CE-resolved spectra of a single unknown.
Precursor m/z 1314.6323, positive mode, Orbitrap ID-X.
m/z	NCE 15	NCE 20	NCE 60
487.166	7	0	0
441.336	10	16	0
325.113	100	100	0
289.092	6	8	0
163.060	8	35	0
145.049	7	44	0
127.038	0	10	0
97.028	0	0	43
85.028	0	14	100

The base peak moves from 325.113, C12H21O10+, at the lowest energy to 85.028, C4H5O2+, at the highest.
1. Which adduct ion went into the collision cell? [M+NH4]+
2. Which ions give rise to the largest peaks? 325.113 C12H21O10+; 163.060 C6H11O5+; 145.049 C6H9O4+; 97.028 C5H5O2+; 85.028 C4H5O2+
3. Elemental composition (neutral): C60H96O30
4. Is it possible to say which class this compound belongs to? Prenol lipids / Terpene glycosides
5. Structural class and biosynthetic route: Terpenoids > Triterpenoids
6. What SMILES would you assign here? CC1(C)CCC2(C(=O)OC3OC(COC4OC(CO)C(O)C(O)C4OC4OC(CO)C(O)C(O)C4O)C(O)C(OC4OC(CO)C(O)C(O)C4O)C3O)CCC3(C)C(=CCC4C5(C)CCC(O)C(C)(C(=O)OC6OC(CO)C(O)C(O)C6O)C5CCC43C)C2C1
